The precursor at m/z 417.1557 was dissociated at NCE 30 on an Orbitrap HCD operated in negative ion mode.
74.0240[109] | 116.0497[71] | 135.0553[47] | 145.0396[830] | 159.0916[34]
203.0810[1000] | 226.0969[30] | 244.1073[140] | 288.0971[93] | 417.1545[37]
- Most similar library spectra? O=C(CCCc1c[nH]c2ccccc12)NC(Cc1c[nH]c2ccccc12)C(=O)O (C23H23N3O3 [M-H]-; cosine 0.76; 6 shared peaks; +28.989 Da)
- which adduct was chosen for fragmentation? [M-H]-
- Molecular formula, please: C23H22N4O4
- Identify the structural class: Organic acids and derivatives > Carboxylic acids and derivatives
- Tentative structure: O=C(CCCn1cnc2ccccc2c1=O)NC(Cc1c[nH]c2ccccc12)C(=O)O
